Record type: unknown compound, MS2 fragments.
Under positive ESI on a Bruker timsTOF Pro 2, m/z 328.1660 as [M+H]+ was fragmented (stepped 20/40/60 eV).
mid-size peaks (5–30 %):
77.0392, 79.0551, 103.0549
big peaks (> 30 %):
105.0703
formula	C18H21N3O3
smiles	Cc1ccc(CN2C(=O)CCC2C(=O)NCc2cc(C)on2)cc1
